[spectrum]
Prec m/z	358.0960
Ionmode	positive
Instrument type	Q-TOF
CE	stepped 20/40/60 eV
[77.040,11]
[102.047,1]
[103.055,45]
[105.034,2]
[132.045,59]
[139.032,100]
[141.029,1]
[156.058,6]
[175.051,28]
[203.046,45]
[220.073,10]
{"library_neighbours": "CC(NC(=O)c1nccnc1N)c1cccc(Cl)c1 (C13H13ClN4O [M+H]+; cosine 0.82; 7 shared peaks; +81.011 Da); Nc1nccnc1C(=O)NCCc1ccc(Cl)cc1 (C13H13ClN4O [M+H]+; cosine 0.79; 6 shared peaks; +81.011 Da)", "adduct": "[M+H]+", "candidate_formulas": "C18H16ClN3O3 (+2.0 ppm), C9H19ClF3N3O6 (-7.6 ppm), C16H15F4N3S (-10.0 ppm); 102 CHNOPSFCl formulas within 10 ppm", "formula": "C18H16ClN3O3", "smiles": "CC(NC(=O)Cn1c(=O)[nH]c(=O)c2ccccc21)c1ccccc1Cl"}
